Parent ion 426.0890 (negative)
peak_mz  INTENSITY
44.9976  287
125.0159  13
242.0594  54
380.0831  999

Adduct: [M+HCOO]-
Formula: C17H20ClN3O3S
Fragments: 380.0831 C17H19ClN3O3S-
Smiles: CN1CCCn2cc(S(=O)(=O)NCCc3ccc(Cl)cc3)cc2C1=O
Name: N-[2-(4-CHLOROPHENYL)ETHYL]-2-METHYL-1-OXO-1H,2H,3H,4H,5H-PYRROLO[1,2-A][1,4]DIAZEPINE-8-SULFONAMIDE
Instrument: Orbitrap ID-X
Collision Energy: NCE 20%
